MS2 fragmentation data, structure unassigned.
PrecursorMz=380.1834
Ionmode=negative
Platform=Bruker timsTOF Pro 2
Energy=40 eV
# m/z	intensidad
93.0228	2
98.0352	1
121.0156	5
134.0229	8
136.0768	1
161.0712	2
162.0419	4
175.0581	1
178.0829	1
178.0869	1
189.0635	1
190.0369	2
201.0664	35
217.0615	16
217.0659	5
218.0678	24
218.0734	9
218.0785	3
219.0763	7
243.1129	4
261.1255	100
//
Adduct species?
[M+HCOO]-
Predicted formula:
C17H25N3O4
SMILES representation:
CNC(=O)CC1(O)CCCN(C(=O)c2ccc(OC(C)C)nc2)C1
